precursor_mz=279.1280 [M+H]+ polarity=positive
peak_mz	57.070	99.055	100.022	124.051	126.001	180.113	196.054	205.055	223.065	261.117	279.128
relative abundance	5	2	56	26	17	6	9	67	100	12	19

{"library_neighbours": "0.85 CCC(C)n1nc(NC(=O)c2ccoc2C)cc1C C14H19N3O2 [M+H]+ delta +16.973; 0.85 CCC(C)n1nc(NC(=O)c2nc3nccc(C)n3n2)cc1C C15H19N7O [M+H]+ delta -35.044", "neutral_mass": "278.1201", "formula": "C13H18N4OS", "fragments": "223.065 C9H11N4OS+; 205.055 C9H9N4S+; 100.022 C4H6NS+", "rdbe": "7", "smiles": "Cc1ncsc1C(=O)Nc1cc(C)n(C(C)CC)n1", "instrument": "Orbitrap ID-X", "collision_energy": "30% (normalized)"}
